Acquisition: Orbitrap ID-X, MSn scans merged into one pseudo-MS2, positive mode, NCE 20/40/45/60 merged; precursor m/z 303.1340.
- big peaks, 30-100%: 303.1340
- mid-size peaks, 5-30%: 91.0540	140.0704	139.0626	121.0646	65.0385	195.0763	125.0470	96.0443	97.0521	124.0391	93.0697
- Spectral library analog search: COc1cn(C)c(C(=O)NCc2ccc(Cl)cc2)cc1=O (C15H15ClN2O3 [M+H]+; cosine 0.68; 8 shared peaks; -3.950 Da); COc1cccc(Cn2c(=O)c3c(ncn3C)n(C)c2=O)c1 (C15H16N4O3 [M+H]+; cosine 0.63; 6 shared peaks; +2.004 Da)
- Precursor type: [M+H]+
- Elemental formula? C16H18N2O4
- What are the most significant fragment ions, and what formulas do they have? 195.0763 C9H11N2O3+, 140.0704 C7H10NO2+, 139.0626 C7H9NO2+, 125.0470 C6H7NO2+, 121.0646 C8H9O+, 96.0443 C5H6NO+, 91.0540 C7H7+, 65.0385 C5H5+
- Best-matching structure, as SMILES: c1ccc(OC)c(CNC(=O)c2cc(=O)c(OC)cn2C)c1
